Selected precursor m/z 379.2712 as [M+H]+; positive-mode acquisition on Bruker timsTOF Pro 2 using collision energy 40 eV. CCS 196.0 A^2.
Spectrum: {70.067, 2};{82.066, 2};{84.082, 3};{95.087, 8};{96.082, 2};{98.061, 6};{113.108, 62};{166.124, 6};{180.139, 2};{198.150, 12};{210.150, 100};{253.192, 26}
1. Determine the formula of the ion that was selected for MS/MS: C20H35N4O3+
2. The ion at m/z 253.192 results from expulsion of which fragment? C6H10N2O
3. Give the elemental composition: C20H34N4O3
4. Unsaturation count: 6
5. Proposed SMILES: CC(C)(C)c1nc(CN2CCCN(C(=O)C(O)C3CCCCC3)CC2)no1
